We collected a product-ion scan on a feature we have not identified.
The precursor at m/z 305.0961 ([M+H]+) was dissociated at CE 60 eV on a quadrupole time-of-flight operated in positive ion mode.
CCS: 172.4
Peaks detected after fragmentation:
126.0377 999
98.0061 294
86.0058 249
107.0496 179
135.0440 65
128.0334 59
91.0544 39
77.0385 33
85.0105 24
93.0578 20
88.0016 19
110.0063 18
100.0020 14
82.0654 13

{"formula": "C15H16N2O3S", "smiles": "c1cc(CC(=O)NC(C)(C)c2nccs2)ccc1C(=O)O"}
